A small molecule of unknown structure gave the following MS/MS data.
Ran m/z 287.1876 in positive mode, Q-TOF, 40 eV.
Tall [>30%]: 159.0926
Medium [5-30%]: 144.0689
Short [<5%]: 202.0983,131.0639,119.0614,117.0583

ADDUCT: [M+H]+
FORMULA: C16H22N4O
SMILES: Cn1nc(CCNC(=O)NC2CCCC2)c2ccccc21
